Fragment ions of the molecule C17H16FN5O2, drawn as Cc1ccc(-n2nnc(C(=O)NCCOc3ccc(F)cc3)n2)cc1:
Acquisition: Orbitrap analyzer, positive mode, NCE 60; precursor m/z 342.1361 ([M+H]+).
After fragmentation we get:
large (30-100%): 79.0539 [C6H7+], 91.0539 [C7H7+], 104.0492 [C7H6N+], 106.0648 [C7H8N+], 109.0645 [C7H9O+], 119.0601, 131.0602, 133.0758, 159.0552, 177.0660
medium (5-30%): 93.0332 [C6H5O+], 95.0488 [C6H7O+], 103.0539 [C8H7+], 155.0161, 155.0489, 158.0713
